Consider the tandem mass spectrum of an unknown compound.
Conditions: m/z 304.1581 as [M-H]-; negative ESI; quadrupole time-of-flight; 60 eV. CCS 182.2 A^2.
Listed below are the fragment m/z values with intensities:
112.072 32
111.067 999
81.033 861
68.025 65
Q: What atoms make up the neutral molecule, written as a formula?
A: C15H20FN5O
Q: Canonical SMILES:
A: Cc1cc(C(C)NC(=O)N(C)Cc2nnc[nH]2)cc(C)c1F
